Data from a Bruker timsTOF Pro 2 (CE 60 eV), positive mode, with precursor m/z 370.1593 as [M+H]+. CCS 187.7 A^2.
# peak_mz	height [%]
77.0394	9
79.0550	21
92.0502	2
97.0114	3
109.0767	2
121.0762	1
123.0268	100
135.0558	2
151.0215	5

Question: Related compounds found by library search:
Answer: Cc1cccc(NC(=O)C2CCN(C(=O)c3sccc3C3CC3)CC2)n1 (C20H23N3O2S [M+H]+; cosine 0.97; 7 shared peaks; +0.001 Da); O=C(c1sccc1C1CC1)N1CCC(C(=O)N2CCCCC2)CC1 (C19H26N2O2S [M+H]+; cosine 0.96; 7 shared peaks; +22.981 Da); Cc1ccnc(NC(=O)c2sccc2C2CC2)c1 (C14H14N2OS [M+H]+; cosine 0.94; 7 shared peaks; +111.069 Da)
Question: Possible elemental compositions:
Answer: C20H23N3O2S (+2.5 ppm), C19H25ClFNO3 (+3.6 ppm), C12H22ClF2N7O2 (+7.8 ppm); 75 CHNOPSFCl formulas within 10 ppm
Question: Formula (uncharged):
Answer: C20H23N3O2S
Question: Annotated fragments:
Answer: 123.0268 C7H7S+; 79.0550 C6H7+; 77.0394 C6H5+
Question: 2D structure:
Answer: Cc1ccc(NC(=O)C2CCCN(C(=O)c3sccc3C3CC3)C2)nc1
